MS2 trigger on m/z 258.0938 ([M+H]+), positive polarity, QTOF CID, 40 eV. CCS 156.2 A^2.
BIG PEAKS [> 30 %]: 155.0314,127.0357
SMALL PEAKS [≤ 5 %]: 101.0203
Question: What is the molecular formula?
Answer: C12H13F2NO3
Question: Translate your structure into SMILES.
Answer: c1cc(C(F)F)ccc1C(=O)N(C)CCC(=O)O
Question: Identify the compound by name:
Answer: 3-{1-[4-(difluoromethyl)phenyl]-N-methylformamido}propanoic acid
